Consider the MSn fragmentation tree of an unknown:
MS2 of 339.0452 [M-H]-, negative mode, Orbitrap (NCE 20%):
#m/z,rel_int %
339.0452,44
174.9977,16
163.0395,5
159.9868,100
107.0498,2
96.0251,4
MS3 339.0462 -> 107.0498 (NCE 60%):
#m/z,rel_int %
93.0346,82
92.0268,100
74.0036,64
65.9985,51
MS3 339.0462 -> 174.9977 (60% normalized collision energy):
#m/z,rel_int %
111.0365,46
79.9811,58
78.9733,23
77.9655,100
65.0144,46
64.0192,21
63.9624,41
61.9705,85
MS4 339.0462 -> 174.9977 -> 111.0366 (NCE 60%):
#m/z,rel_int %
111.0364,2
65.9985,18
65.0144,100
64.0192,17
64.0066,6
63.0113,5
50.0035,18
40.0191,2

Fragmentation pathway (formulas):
C14H12FN2O5S- -(C7H5FN2O4S)-> C7H7O-
Identify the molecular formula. C14H13FN2O5S. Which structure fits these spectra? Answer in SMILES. O=C(O)C(Cc1ccc(O)cc1)NS(=O)(=O)c1cncc(F)c1.
